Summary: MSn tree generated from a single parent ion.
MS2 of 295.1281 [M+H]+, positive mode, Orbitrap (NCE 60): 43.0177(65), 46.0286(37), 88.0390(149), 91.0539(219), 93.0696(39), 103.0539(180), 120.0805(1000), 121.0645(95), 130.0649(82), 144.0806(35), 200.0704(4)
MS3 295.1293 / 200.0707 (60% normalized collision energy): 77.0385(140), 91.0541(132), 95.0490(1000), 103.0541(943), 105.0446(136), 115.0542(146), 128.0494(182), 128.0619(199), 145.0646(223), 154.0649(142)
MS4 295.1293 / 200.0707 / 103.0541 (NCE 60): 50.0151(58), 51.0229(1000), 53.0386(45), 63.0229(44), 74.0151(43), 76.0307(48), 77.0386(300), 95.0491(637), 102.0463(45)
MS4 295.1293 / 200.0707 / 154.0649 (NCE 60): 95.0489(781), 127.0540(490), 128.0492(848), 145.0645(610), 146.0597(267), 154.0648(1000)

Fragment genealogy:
C14H19N2O5+, minus C2H9NO3 gives C12H10NO2+, minus C4H3NO2 gives C8H7+
C14H19N2O5+, minus C2H9NO3 gives C12H10NO2+, minus CH2O2 gives C11H8N+
FORMULA: C14H18N2O5
NAME: aspartame
SMILES: COC(=O)C(Cc1ccccc1)NC(=O)C(N)CC(=O)O
